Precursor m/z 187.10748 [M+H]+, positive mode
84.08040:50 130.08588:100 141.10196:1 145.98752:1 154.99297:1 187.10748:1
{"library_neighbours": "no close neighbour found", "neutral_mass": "186.1004", "formula": "C8H14N2O3", "fragments": "130.08588 C6H12NO2+; 84.08040 C5H10N+", "smiles": "CNC(=O)NC1(C(=O)O)CCCC1", "instrument": "Orbitrap ID-X", "collision_energy": "NCE 15%"}
